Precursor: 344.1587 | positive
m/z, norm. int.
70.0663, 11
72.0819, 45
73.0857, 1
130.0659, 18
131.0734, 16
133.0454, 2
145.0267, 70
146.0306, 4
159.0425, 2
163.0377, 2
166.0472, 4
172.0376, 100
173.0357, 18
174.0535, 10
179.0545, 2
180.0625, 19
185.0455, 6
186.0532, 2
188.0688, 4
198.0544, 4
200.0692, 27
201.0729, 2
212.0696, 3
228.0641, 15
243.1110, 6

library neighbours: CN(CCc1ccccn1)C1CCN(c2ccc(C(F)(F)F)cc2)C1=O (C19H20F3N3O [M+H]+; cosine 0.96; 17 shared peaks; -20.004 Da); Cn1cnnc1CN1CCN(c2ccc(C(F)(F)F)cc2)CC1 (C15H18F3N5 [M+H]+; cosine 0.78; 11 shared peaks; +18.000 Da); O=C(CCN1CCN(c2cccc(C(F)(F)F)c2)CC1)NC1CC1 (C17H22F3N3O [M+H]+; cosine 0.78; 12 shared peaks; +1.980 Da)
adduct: [M+H]+
formula: C16H20F3N3O2
diagnostic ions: 70.0663 = pyrrolinium (proline/pyrrolidine immonium)
smiles: CNC(=O)CCN(C)C1CCN(c2ccc(C(F)(F)F)cc2)C1=O
instrument: Bruker timsTOF Pro 2
collision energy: 60 eV
ccs: 182.1
